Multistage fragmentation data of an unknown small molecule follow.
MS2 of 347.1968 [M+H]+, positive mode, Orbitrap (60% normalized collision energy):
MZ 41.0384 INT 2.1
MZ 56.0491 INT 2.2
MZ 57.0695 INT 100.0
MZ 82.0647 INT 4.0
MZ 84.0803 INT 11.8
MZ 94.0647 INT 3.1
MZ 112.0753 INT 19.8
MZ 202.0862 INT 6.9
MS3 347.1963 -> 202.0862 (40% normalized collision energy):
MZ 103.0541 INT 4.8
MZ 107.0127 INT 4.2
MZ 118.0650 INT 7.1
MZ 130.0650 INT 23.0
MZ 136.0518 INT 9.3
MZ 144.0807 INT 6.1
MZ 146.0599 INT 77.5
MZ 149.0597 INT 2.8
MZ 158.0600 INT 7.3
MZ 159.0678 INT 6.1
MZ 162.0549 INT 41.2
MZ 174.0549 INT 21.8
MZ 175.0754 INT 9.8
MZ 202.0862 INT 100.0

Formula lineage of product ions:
C19H27N2O4+ -(C7H15NO2)-> C12H12NO2+
{"formula": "C19H26N2O4", "smiles": "CC(C)(C)C(=O)N1CCC(C(=O)Nc2ccc3c(c2)OCCO3)CC1"}
